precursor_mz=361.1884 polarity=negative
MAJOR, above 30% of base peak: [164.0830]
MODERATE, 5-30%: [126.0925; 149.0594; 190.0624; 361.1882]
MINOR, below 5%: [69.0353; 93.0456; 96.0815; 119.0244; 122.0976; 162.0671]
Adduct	[M-H]-
Formula	C18H26N4O4
Fragments	190.0624 C9H8N3O2-; 164.0830 C8H10N3O-; 149.0594 C9H9O2-; 126.0925 C7H12NO-
Rdbe	8
Smiles	n1ccc(NC(=O)N2CC(C)OC3(CCOCC3)C2)cc1C(=O)N(C)C
Instrument	Bruker timsTOF Pro 2
Collision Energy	40 eV
Ccs	196.8
